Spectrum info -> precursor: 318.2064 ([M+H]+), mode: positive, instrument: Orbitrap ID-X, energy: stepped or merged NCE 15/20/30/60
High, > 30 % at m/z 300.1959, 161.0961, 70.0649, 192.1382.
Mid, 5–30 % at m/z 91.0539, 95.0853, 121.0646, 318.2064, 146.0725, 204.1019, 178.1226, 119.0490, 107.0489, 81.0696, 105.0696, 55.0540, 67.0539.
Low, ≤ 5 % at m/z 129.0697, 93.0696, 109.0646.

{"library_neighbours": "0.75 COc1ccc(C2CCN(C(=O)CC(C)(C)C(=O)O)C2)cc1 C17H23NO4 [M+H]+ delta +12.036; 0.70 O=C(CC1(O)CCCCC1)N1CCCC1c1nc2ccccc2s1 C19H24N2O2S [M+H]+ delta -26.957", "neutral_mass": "317.1991", "formula": "C19H27NO3", "precursor_ion": "C19H28NO3+", "neutral_losses": "H2O (water) to 300.1959", "groups": "amide; alcohol; methoxy; benzene ring; pyrrolidine", "smiles": "COc1ccccc1C1CCCN1C(=O)CC1(O)CCCCC1"}
